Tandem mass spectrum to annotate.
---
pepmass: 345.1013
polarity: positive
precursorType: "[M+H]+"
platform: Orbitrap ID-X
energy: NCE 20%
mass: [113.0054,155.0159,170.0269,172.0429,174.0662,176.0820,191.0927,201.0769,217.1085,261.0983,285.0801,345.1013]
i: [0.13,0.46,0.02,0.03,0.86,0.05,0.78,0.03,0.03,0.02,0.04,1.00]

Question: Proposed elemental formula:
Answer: C16H16N4O3S
Question: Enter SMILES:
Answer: Cc1cc2ncc(C(=O)NC(CC(=O)O)c3cccs3)c(C)n2n1
